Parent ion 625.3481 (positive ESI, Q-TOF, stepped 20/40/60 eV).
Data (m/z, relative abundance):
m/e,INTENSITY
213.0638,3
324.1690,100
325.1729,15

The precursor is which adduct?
[2M+Na]+
What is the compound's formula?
C17H23N3O2
Annotated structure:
CC(=O)Nc1cccc(CNC(=O)NCC2CC=CCC2)c1
Library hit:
N-{3-[({[(cyclohex-3-en-1-yl)methyl]carbamoyl}amino)methyl]phenyl}acetamide
